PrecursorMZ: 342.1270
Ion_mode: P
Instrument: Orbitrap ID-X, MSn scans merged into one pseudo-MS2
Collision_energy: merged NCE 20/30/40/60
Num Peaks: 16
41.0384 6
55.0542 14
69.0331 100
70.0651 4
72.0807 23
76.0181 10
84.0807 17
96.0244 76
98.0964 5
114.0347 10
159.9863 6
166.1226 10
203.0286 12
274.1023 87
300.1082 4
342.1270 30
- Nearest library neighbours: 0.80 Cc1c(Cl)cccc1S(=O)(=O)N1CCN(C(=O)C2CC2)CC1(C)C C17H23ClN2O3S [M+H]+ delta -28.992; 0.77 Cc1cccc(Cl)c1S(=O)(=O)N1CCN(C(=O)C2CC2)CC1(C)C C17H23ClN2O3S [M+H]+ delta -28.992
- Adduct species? [M+H]+
- Formula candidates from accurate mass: C11H19N9S2 (-2.2 ppm), C13H20ClN7S (+2.3 ppm), C15H20FN3O3S (-3.6 ppm); 31 CHNOPSFCl formulas within 5 ppm
- Write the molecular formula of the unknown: C15H20FN3O3S
- Substructures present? amide; sulfonamide; pyridine; piperazine; aryl fluoride
- Candidate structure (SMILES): CC1(C)CN(C(=O)C2CC2)CCN1S(=O)(=O)c1cncc(F)c1
